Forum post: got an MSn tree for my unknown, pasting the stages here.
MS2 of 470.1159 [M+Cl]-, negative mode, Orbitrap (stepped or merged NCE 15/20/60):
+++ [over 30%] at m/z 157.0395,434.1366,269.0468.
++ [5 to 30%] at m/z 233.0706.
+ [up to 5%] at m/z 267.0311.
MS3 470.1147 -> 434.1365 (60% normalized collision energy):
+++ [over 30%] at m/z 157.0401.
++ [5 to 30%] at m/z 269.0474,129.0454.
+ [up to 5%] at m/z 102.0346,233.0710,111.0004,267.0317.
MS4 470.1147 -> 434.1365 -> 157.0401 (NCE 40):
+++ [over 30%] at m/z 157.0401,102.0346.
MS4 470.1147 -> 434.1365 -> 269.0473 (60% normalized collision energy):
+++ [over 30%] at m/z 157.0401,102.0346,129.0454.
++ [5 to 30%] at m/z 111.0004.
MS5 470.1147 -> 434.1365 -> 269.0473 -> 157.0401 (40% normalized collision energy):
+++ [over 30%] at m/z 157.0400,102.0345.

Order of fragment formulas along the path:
C23H22Cl2N5O2- -(ClH)-> C23H21ClN5O2- -(C14H16ClN3O)-> C9H5N2O-
Which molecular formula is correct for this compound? C23H22ClN5O2
Compound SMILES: Cc1nn(C)c(C)c1CNC(=O)c1[nH]c2ccccc2c1NC(=O)c1ccc(Cl)cc1
